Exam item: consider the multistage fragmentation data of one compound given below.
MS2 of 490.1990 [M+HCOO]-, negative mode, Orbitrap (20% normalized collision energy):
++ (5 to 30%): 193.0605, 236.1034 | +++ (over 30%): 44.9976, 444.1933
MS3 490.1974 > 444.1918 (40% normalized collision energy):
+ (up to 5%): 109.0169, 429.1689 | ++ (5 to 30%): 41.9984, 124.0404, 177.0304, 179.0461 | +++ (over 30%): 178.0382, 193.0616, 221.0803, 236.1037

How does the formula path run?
C27H28N3O6- -(CH2O2)-> C26H26N3O4-
formula: C26H27N3O4
smiles: COc1cn2c(cc1=O)C(=O)N(CCNC(=O)CC(c1ccccc1)c1ccccc1)CC2
